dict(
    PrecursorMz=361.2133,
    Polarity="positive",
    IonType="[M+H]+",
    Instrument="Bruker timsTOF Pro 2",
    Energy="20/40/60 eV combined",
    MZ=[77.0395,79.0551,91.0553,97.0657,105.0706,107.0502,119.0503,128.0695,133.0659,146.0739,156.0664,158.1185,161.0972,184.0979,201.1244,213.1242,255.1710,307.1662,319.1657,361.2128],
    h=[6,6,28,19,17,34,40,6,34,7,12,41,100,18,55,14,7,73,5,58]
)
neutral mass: 360.2049
precursor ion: C20H29N2O4+
fragments: 307.1662 C16H23N2O4+; 201.1244 C9H17N2O3+; 161.0972 C11H13O+; 158.1185 C8H16NO2+; 133.0659 C9H9O+; 119.0503 C8H7O+; 107.0502 C7H7O+; 91.0553 C7H7+
diagnostic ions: 91.0553 = benzyl/tropylium
formula: C20H28N2O4
rdbe: 8
groups: urea, benzene ring, morpholine
smiles: O=C(NCc1ccccc1OCC1CC1)N1CCOC2(CCOCC2)C1
